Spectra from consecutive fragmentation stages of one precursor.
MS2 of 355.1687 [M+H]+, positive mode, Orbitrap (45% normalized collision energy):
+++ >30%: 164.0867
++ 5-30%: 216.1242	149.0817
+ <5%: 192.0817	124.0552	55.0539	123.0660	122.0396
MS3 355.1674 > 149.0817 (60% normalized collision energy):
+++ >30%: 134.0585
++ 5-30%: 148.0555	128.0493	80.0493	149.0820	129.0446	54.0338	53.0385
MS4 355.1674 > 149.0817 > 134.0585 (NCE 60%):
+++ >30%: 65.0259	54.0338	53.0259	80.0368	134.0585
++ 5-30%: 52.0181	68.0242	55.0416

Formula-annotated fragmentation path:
C18H20FN6O+ -(C11H11FN2O)-> C7H9N4+ -(CH3)-> C6H6N4+
{"formula": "C18H19FN6O", "smiles": "CCc1cc(NC2CCCN(c3ccccc3F)C2=O)n2ncnc2n1"}
